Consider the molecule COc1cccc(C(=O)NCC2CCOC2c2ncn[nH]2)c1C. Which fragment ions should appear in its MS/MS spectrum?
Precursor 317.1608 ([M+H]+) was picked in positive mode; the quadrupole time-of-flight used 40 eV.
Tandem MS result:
77.039 5 C6H5+
91.055 42 C7H7+
93.071 9 C7H9+
103.055 2 C8H7+
121.065 6 C8H9O+
122.072 5 C6H8N3+
149.060 100 C9H9O2+
152.083 4 C7H10N3O+
CCS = 175.4
